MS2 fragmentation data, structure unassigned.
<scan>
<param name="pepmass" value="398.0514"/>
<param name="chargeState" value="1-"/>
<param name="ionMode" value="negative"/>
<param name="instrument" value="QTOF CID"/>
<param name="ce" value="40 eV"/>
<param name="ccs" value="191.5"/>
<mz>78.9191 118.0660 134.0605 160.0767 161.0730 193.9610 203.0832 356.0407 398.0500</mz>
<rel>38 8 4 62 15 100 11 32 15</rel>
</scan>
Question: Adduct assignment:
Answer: [M-H]-
Question: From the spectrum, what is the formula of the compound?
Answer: C19H18BrN3O2
Question: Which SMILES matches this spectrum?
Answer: CC(NC(=O)c1cc2cc(Br)ccc2[nH]1)c1cccc(NC(C)=O)c1
